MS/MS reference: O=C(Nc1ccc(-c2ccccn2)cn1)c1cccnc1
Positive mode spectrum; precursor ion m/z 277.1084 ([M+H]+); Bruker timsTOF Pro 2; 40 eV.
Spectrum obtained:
Big peaks (>30%) | 155.061 [C10H7N2+]
Mid-size peaks (5-30%) | 78.034 [C5H4N+],106.029 [C6H4NO+],128.050
Small peaks (<5%) | 198.067 [C11H8N3O+],80.050 [C5H6N+],173.071
